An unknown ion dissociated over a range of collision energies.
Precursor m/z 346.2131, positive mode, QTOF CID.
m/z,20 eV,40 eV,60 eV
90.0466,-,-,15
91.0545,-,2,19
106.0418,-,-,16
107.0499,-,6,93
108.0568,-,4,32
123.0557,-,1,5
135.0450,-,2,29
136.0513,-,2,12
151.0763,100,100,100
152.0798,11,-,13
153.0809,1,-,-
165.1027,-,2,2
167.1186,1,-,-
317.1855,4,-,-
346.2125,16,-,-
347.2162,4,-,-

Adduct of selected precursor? [M+H]+. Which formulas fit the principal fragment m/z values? 151.0763 C9H11O2+; 135.0450 C8H7O2+; 107.0499 C7H7O+; 91.0545 C7H7+; 90.0466 C7H6+. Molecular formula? C19H27N3O3. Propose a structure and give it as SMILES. CCn1nccc1C1OCCC1CNCc1ccc(OC)c(OC)c1.
